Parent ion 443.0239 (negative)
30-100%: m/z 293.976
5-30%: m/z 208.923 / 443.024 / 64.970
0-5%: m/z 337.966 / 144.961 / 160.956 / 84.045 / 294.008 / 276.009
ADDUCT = [M-H]-
FORMULA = C18H18Cl2N2O5S
SMILES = COc1ccc(NC(=O)c2cc(S(=O)(=O)N3CCOCC3)c(Cl)cc2Cl)cc1
INSTRUMENT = Orbitrap ID-X
COLLISION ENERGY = 20% (normalized)
